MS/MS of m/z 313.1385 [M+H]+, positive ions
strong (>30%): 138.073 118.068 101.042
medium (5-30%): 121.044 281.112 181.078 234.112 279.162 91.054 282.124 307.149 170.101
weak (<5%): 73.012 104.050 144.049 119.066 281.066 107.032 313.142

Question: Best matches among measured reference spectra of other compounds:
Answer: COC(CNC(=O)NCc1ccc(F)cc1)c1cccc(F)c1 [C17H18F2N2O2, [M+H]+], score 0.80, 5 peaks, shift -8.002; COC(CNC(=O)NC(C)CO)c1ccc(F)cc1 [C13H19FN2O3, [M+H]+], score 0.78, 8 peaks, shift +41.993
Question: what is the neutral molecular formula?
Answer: C15H21FN2O2S
Question: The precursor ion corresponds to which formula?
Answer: C15H22FN2O2S+
Question: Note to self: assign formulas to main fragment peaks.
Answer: 282.124 C14H19FN2OS+, 138.073 C8H9FN+, 119.066 C4H11N2S+, 101.042 C5H9S+, 91.054 C7H7+, 73.012 C3H5S+
Question: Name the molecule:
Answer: 1-[2-(4-fluorophenyl)-2-methoxyethyl]-3-{[1-(methylsulfanyl)cyclopropyl]methyl}urea
Question: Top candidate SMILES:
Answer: COC(CNC(=O)NCC1(SC)CC1)c1ccc(F)cc1
Question: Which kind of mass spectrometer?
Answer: Bruker timsTOF Pro 2
Question: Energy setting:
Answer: 20/40/60 eV combined
Question: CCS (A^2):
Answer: 250.7
